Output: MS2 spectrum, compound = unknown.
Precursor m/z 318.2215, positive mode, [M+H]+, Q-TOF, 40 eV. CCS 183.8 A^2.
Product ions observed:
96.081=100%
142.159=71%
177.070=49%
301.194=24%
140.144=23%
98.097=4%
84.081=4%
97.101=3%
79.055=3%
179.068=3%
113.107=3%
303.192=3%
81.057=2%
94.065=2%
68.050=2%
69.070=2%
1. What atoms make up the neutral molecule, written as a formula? C15H31N3O2S
2. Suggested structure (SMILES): CC(C)(C)C1CCN(S(=O)(=O)N2CCC(CN)CC2)CC1
3. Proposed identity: 1-{1-[(4-tert-butylpiperidin-1-yl)sulfonyl]piperidin-4-yl}methanamine
